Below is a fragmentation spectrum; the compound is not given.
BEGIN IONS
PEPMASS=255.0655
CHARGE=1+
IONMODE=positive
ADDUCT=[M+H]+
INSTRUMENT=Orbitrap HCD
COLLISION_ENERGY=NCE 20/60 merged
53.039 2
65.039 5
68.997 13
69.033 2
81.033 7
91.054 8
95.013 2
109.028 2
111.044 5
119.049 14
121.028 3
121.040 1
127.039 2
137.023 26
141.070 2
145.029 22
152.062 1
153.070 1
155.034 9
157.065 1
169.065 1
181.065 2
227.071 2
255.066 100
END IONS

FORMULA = C15H10O4
NP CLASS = Shikimates and Phenylpropanoids > Flavonoids > Flavones
SMILES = c12ccc(O)cc1oc(-c1ccc(O)cc1)cc2=O
NAME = 7,4'-Dihydroxyflavone
